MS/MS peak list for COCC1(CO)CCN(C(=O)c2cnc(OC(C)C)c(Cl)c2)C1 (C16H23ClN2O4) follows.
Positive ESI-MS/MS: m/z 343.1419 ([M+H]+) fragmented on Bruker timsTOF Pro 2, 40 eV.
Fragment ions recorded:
{96.0817: 7 "C6H10N+" / 127.9904: 10 "C5H3ClNO+" / 146.1183: 9 "C7H16NO2+" / 155.9852: 100 "C6H3ClNO2+"}
CCS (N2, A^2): 185.9
